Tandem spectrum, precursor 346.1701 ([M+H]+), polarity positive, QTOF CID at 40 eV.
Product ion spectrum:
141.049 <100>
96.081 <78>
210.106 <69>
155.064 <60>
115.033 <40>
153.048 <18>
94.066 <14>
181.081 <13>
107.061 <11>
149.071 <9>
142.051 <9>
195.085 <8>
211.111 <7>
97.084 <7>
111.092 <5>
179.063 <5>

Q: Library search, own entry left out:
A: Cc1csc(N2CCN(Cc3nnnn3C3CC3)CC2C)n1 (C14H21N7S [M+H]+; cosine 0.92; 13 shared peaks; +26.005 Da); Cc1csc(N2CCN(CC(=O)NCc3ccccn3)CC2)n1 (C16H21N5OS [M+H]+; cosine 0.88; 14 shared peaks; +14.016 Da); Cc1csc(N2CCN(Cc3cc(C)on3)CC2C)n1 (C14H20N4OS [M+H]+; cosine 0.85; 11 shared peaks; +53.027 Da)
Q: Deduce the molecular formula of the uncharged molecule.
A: C17H23N5OS
Q: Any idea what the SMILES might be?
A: Cc1csc(N2CCN(CC(=O)NCc3ccccn3)CC2C)n1
